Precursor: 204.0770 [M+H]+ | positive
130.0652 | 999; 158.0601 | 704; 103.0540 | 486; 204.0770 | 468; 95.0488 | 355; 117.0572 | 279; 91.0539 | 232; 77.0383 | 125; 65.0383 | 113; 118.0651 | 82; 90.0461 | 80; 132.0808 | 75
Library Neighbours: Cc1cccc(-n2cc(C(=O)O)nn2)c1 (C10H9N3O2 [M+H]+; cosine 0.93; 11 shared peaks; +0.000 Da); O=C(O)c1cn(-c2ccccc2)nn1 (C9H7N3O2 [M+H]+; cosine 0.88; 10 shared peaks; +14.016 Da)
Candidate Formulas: C10H9N3O2 (+1.2 ppm), C5H12F3N3S (-3.3 ppm), C7H13ClF3N (+4.2 ppm); 4 CHNOPSFCl formulas within 5 ppm
Formula: C10H9N3O2
Fragments: 91.0539 C7H7+, 90.0461 C7H6+, 77.0383 C6H5+
Rdbe: 8
Groups: carboxylic acid, benzene ring
Smiles: Cc1ccc(-n2cc(C(=O)O)nn2)cc1
Name: 1-(4-methylphenyl)-1H-1,2,3-triazole-4-carboxylic acid
Instrument: Orbitrap ID-X
Collision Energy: merged NCE 20/30/60
